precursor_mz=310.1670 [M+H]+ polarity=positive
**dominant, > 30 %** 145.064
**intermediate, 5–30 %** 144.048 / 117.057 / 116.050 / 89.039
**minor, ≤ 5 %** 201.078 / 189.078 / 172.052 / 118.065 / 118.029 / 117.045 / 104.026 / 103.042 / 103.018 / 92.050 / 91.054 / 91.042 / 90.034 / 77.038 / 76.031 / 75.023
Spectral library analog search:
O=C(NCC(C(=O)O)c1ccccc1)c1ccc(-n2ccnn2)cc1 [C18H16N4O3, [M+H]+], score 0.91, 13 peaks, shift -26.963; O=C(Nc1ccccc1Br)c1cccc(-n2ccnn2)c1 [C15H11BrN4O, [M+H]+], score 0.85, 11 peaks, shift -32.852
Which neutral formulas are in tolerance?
C14H20FN5O2 (-1.2 ppm), C17H19N5O (+2.5 ppm), C16H24ClN3O (-3.4 ppm), C14H29ClNO2P (-8.8 ppm), C11H24ClN5O3 (+9.6 ppm); 21 CHNOPSFCl formulas within 10 ppm
Based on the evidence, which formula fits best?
C17H19N5O
Precursor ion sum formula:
C17H20N5O+
DBE:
11
Deduced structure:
CC(C1CC1)N(CCC#N)C(=O)c1ccc(-n2ccnn2)cc1
Instrument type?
Bruker timsTOF Pro 2
Which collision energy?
60 eV
CCS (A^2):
182.9
